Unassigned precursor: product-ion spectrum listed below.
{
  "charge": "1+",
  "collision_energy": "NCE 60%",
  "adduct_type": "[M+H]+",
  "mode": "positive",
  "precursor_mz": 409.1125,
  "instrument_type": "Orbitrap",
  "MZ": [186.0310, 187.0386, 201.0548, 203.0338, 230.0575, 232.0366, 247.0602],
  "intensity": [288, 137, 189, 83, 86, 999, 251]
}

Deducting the [M+H]+ adduct from the precursor gives 409.1125 - 1.0073 = 408.1052 Da.
How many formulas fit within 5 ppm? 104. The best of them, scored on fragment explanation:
C19H20O10 -1.0 ppm, 100%
C15H16F4N4O5 -1.1 ppm, 100%
C18H15F3N4O4 +1.7 ppm, 100%
Tie-break: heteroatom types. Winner C19H20O10 (-1.0 ppm, RDBE 10); runner-up C15H16F4N4O5 needs more element kinds.
Which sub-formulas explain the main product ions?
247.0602 C13H11O5+, loss of an anhydrohexose (C6H10O5)
232.0366 C12H8O5+, loss of C7H13O5
201.0548 C12H9O3+, loss of C7H12O7
187.0386 C11H7O3+, loss of C8H14O7
186.0310 C11H6O3+, loss of C8H15O7
Pieces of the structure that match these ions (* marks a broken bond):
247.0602 *OCc1cc(=O)c2c(OC)c3ccoc3cc2o1
232.0366 *OCc1cc(=O)c2c(O*)c3ccoc3cc2o1
201.0548 *Cc1cc(=O)c2c(*)c3ccoc3cc2o1
187.0386 *c1cc(=O)c2c(*)c3ccoc3cc2o1
Natural-product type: Polyketides > Chromanes > Chromones
The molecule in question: Khelloside (C19H20O10), SMILES c12cc3occc3c(OC)c1c(=O)cc(COC1OC(CO)C(O)C(O)C1O)o2.
